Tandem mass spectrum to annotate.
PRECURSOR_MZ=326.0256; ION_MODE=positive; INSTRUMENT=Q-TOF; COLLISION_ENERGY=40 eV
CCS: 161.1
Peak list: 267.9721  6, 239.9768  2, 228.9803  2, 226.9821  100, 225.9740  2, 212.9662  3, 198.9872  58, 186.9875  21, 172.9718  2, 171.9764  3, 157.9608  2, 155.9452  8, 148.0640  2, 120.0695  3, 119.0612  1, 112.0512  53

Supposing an [M+H]+ ion, M works out to 326.0256 - 1.0073 = 325.0183 Da.
The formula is C11H12BrN5O2 (+2.7 ppm, RDBE 8).
Fragment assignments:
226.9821 C8H8BrN2O+, loss of C3H5N3O
198.9872 C7H8BrN2+, loss of C4H5N3O2
186.9875 C6H8BrN2+, loss of C5H5N3O2
155.9452 C5H3BrN+, loss of C6H10N4O2
112.0512 C4H6N3O+, loss of C7H7BrN2O
The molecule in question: N-(4-bromopyridin-2-yl)-N-methyl-2-(4-methyl-5-oxo-4,5-dihydro-1H-1,2,4-triazol-1-yl)acetamide (C11H12BrN5O2), SMILES CN(C(=O)Cn1ncn(C)c1=O)c1cc(Br)ccn1.
